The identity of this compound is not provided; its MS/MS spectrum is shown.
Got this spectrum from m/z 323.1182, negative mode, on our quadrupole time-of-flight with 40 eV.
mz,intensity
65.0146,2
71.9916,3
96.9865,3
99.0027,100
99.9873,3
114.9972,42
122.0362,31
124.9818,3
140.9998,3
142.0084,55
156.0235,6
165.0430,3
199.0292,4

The [M-H]- assignment implies a neutral mass of 323.1182 + 1.0073 = 324.1255 Da.
Candidates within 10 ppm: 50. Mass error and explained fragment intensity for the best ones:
C14H20N4O3S -0.4 ppm, 100%
C12H22FN2O5P +1.4 ppm, 99%
C9H21ClN8OS +2.2 ppm, 100%
C11H21FN4O4S -3.9 ppm, 100%
C10H16N10OS +7.9 ppm, 100%
Tie-break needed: C14H20N4O3S = C10H16N10OS on fragment coverage. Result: C14H20N4O3S (-0.4 ppm, RDBE 7).
Peak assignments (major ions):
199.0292 C6H7N4O2S-, loss of C8H12O
156.0235 C5H6N3OS-, loss of C9H13NO2
142.0084 C4H4N3OS-, loss of C10H15NO2
124.9818 C4HN2OS-, loss of C10H18N2O2
99.0027 C3H3N2S-, loss of C11H16N2O3
Fragment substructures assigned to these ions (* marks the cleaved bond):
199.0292 *NCC(=O)Nc1ncc(C(N)=O)s1
156.0235 *NCC(=O)Nc1ncc(*)s1
142.0084 *Nc1ncc(C(N)=O)s1
124.9818 *c1ncc(C(N)=O)s1
Taken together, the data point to NC(=O)c1cnc(NC(=O)CNC(=O)CCC2CCCC2)s1 (C14H20N4O3S).
